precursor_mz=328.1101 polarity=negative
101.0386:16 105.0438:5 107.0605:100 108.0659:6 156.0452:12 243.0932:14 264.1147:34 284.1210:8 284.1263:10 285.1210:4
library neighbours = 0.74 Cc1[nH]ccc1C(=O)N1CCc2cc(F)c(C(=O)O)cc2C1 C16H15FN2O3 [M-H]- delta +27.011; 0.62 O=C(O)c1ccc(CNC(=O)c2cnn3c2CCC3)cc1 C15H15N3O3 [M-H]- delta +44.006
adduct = [M-H]-
formula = C17H16FN3O3
neutral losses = CO2 (carbon dioxide) to 284.1210
groups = carboxylic acid, amide, benzene ring, pyrimidine, aryl fluoride
smiles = C1c2cc(C(=O)O)c(F)cc2CCN1C(=O)c1cnc(C)nc1C
instrument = Bruker timsTOF Pro 2
collision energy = 40 eV
ccs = 205.7
